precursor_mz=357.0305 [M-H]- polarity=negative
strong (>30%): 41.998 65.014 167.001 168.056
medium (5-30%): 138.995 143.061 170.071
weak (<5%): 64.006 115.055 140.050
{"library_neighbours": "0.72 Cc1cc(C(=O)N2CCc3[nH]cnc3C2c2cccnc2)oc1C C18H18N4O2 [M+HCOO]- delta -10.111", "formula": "C17H12Cl2N4O", "precursor_ion": "C17H11Cl2N4O-", "fragments": "170.071 C10H8N3-, 168.056 C10H6N3-, 143.061 C9H7N2-, 65.014 C3HN2-, 41.998 CNO-", "diagnostic_ions": "41.998 = cyanate", "smiles": "O=C(NN=Cc1cn[nH]c1-c1ccccc1)c1ccc(Cl)cc1Cl", "name": "2,4-dichloro-N'-[(3-phenyl-1H-pyrazol-4-yl)methylene]benzohydrazide", "instrument": "Orbitrap ID-X", "collision_energy": "60% (normalized)"}
